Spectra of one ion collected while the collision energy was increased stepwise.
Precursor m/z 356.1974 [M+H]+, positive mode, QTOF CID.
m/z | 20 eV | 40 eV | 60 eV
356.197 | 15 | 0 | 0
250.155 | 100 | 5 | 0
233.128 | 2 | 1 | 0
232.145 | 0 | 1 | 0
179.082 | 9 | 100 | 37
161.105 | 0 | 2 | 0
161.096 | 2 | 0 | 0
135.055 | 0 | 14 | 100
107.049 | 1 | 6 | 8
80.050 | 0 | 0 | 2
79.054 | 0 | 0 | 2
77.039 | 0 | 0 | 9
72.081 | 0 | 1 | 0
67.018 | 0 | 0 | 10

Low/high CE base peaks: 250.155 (C13H20N3O2+) / 135.055 (C7H7N2O+).
formula: C20H25N3O3
smiles: c1cccc2c1OC(C)(C)CN(C(=O)c1n[nH]c3c1CC(C)OC3C)C2
